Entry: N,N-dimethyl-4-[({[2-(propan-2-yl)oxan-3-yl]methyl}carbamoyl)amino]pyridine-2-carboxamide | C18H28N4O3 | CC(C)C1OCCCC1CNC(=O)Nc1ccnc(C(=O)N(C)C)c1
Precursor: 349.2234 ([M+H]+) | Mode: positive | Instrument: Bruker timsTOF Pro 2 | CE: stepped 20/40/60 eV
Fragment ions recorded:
66.0340   26 (C4H4N+) / 81.0696   22 (C6H9+) / 93.0451   999 (C5H5N2+) / 119.0245   259 (C6H3N2O+)
121.0400   241 (C6H5N2O+) / 147.0194   105 (C7H3N2O2+) / 158.1545   118 (C9H20NO+) / 166.0981   599 (C8H12N3O+)
192.0775   496 (C9H10N3O2+) / 349.2245   775 (C18H29N4O3+)
